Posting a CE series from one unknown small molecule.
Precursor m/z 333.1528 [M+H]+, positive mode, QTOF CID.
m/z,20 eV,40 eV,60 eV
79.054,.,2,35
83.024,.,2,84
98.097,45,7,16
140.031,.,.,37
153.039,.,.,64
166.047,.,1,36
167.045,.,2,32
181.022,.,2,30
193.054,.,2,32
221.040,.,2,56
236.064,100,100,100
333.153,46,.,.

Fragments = 236.064 C11H8F2N3O+; 98.097 C6H12N+; 83.024 C3H3N2O+; 79.054 C6H7+
Formula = C17H18F2N4O
Smiles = Cn1nc(-c2cc(F)cc(F)c2)cc1NC(=O)N1CCCC2CC21
